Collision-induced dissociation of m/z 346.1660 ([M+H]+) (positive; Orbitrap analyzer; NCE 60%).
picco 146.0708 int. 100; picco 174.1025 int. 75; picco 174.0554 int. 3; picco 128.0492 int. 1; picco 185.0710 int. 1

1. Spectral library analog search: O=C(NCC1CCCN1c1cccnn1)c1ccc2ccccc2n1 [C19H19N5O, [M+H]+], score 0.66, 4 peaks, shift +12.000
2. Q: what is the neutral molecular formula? C20H19N5O
3. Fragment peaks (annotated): 174.1025 C10H12N3+, 146.0708 C8H8N3+
4. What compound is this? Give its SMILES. c1ccc2nc(C(=O)NCCc3nc4cccnc4n3CC)ccc2c1
